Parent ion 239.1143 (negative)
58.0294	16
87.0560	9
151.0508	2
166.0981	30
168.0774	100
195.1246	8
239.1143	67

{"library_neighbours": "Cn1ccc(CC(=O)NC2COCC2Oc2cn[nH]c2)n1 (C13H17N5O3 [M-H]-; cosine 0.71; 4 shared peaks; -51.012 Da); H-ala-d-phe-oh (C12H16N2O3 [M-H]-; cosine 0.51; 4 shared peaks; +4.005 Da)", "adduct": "[M-H]-", "candidate_formulas": "C8H18F2N4S (-1.9 ppm), C10H16N4O3 (-2.8 ppm), C9H20O7 (+2.8 ppm), C10H19ClF2N2 (+4.6 ppm)", "formula": "C10H16N4O3", "neutral_losses": "CO2 (carbon dioxide) to 195.1246", "np_class": "Amino acids and Peptides; Small peptides; Dipeptides", "groups": "carboxylic acid, amide, primary amine, imidazole", "smiles": "C(c1cncn1C)C(NC(=O)CCN)C(=O)O", "name": "Anserine", "reported_from": "Pyropia yezoensis, Caenorhabditis elegans", "instrument": "Orbitrap ID-X", "collision_energy": "NCE 20"}
